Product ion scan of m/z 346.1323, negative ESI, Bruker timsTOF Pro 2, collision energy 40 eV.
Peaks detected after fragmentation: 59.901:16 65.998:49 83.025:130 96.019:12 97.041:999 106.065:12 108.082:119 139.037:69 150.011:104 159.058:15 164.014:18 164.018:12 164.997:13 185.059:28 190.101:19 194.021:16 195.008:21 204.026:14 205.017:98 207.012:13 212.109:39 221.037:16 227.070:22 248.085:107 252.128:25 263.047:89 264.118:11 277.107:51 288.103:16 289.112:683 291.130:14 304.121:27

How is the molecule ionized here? [M-H]-. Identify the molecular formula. C18H22ClN3O2. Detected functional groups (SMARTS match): amide, benzene ring, aryl chloride. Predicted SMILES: Cc1nnc(CC(=O)NC(c2cccc(Cl)c2)C2CCCCC2)o1. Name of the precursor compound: N-[(3-chlorophenyl)(cyclohexyl)methyl]-2-(5-methyl-1,3,4-oxadiazol-2-yl)acetamide.
